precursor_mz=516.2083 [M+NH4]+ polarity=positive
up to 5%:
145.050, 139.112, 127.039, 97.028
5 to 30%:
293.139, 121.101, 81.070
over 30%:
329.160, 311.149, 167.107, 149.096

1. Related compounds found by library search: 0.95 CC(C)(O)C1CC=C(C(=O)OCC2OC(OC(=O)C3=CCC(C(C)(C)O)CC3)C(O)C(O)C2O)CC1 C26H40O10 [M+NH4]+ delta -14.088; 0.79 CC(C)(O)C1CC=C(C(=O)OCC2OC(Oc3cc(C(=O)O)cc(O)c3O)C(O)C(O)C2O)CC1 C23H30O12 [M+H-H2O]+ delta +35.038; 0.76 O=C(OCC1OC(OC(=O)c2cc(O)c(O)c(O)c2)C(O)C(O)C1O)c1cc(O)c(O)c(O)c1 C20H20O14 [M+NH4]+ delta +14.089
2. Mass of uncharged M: 498.1737
3. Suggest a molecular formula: C23H30O12
4. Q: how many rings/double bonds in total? 9
5. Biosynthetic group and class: Shikimates and Phenylpropanoids; Phenolic acids (C6-C1)
6. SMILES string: CC(C)(O)C1CC=C(C(=O)OCC2OC(Oc3c(O)cc(C(=O)O)cc3O)C(O)C(O)C2O)CC1
7. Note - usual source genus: Eucalyptus
8. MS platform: Orbitrap ID-X
9. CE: 20% (normalized)
